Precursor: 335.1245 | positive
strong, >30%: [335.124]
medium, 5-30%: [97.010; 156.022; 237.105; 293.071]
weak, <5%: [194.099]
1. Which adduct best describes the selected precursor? [M+H]+
2. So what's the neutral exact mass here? 334.1174
3. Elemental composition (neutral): C17H22N2OS2
4. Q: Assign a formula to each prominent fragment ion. 237.105 C12H17N2OS+; 97.010 C5H5S+
5. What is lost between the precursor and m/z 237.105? C5H6S
6. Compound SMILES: c1(C(=O)NCC2CCN(Cc3ccsc3)CC2)cc(C)cs1
7. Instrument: Orbitrap ID-X
8. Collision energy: NCE 20%
